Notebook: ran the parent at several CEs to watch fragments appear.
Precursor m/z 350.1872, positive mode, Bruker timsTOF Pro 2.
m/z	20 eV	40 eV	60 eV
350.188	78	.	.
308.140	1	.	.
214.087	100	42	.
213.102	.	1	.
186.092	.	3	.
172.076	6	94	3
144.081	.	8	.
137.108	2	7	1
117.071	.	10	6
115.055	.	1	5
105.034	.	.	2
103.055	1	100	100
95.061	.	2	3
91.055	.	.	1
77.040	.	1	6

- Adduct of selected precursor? [M+H]+
- What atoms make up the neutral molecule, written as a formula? C21H23N3O2
- Molecular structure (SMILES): Cc1nc(CCC(=O)N(c2cccnc2)C(C)C)oc1-c1ccccc1
